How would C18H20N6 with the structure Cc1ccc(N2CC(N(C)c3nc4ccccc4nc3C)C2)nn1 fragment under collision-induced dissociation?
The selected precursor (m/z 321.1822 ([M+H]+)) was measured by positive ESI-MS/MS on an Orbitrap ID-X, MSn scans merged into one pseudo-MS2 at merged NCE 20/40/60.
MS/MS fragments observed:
    42.034, 11
    66.034, 5
    109.076, 59
    121.040, 5
    136.087, 23
    146.071, 16
    190.134, 12
    321.182, 100
